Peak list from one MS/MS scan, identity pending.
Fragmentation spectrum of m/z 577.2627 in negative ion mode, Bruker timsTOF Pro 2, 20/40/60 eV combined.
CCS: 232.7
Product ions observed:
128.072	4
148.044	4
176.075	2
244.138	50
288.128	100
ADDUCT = [2M-H]-
PRECURSOR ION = C26H45N2O8S2-
FRAGMENTS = 288.128 C13H22NO4S-, 244.138 C12H22NO2S-, 148.044 C5H10NO2S-, 128.072 C6H10NO2-
FORMULA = C13H23NO4S
SMILES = CC1CN(S(=O)(=O)CC2CCCCC2)CC1C(=O)O
